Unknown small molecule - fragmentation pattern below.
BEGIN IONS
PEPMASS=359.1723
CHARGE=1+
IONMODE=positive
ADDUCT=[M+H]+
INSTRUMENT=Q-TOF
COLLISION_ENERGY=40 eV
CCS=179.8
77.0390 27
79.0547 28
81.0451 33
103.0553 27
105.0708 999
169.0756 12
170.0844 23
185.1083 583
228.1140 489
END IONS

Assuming [M+H]+, what neutral mass results? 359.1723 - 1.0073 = 358.1650 Da.
Formula: C18H22N4O4, +2.6 ppm, RDBE 10 (one of 63 candidates at 10 ppm).
Diagnostic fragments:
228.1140 C13H14N3O+, loss of C5H9NO3
185.1083 C12H13N2+, loss of C6H10N2O4
105.0708 C8H9+, loss of C10H14N4O4
81.0451 C4H5N2+, loss of C14H18N2O4
Possible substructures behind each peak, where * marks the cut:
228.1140 *C(=O)NCc1nccn1CCc1ccccc1
185.1083 *Cc1nccn1CCc1ccccc1
105.0708 *CCc1ccccc1
These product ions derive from O=C(O)C1CN(C(=O)NCc2nccn2CCc2ccccc2)CCO1, molecular formula C18H22N4O4.
